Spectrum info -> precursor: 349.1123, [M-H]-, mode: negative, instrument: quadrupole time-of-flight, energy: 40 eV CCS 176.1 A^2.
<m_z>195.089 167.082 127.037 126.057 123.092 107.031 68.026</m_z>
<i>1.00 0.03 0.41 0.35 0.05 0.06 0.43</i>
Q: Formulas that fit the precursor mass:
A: C16H16F2N4O3 (+1.5 ppm), C11H22F3N2O5P (-6.5 ppm), C11H22F4N4S2 (-7.5 ppm), C21H16F2N2O (-10.0 ppm); 93 CHNOPSFCl formulas within 10 ppm
Q: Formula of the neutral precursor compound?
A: C16H16F2N4O3
Q: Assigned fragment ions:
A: 195.089 C8H11N4O2-, 127.037 C7H5F2-, 107.031 C7H4F-, 68.026 C2H2N3-
Q: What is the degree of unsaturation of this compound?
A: 10
Q: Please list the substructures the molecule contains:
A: carboxylic acid; amide; benzene ring; aryl fluoride
Q: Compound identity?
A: (3R,4S)-3-[2-(2,5-difluorophenyl)acetamido]-4-(1H-1,2,3-triazol-1-yl)cyclopentane-1-carboxylic acid
Q: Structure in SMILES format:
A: O=C(Cc1cc(F)ccc1F)NC1CC(C(=O)O)CC1n1ccnn1
